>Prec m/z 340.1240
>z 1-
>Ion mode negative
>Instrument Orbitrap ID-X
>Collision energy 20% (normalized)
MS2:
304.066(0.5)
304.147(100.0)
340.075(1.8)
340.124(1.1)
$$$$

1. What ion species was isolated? [M+Cl]-
2. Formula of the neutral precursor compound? C16H20FN3O2
3. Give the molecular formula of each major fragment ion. 304.147 C16H19FN3O2-
4. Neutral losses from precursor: ClH (hydrogen chloride) to 304.147
5. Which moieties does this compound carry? amide, tertiary amine, benzene ring, indole, morpholine, aryl fluoride
6. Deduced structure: O=C(NCCCN1CCOCC1)c1cc2cc(F)ccc2[nH]1
